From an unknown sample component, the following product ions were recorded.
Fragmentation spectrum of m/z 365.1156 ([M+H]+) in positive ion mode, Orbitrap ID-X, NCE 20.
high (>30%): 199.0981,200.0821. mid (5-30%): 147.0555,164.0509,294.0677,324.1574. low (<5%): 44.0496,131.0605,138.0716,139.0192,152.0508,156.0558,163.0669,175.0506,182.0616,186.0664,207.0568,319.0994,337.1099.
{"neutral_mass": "364.1084", "precursor_ion": "C18H14FN6O2+", "fragments": "200.0821 C11H10N3O+; 156.0558 C9H6N3+; 131.0605 C8H7N2+", "formula": "C18H13FN6O2", "rdbe": "15", "groups": "amide, benzene ring, aryl fluoride", "smiles": "O=C(NCCn1nnc2ccc(F)cc2c1=O)c1cnc2ccccc2n1"}
